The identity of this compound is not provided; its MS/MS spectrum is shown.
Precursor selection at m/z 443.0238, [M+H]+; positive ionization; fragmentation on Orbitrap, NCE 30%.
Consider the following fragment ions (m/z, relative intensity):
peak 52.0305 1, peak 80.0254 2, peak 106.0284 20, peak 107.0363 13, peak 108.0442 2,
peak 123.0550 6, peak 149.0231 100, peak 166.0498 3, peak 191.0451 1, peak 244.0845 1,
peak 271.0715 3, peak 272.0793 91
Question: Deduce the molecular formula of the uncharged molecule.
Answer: C20H15BrN2O5
Question: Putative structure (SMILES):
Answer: O=C(NN=Cc1ccc(COc2ccc(Br)cc2)o1)c1ccc2c(c1)OCO2
